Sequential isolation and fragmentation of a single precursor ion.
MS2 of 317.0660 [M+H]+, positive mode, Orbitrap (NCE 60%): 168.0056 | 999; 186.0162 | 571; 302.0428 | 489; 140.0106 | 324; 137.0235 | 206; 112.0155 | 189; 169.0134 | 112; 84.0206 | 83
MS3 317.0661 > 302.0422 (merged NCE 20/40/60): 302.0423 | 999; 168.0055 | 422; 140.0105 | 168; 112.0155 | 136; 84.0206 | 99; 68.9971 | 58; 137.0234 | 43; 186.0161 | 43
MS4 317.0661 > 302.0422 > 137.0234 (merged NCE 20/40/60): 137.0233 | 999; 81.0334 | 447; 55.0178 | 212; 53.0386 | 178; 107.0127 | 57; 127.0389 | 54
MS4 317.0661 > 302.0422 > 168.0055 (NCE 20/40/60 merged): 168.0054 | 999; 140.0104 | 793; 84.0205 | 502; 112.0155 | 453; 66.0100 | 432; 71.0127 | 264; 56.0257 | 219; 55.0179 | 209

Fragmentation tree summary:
C16H13O7+ -(CH3)-> C15H10O7+
Which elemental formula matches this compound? C16H12O7
Structural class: Flavonoids / O-methylated flavonoids
What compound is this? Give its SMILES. COc1c(O)cc2oc(-c3ccc(O)c(O)c3)cc(=O)c2c1O
Chemical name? 6-Methoxyluteolin
Common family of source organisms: Asteraceae
